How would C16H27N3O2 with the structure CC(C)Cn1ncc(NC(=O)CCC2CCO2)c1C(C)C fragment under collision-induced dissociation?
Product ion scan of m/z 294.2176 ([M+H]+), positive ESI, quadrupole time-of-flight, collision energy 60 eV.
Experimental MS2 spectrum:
TALL: 110.036 / 109.077 / 84.056 / 82.053 / 82.040 / 80.049
MEDIUM: 138.104 / 136.051 / 134.072 / 124.087 / 97.077 / 96.056 / 81.045 / 77.038 / 70.066 / 67.054
CCS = 172.6
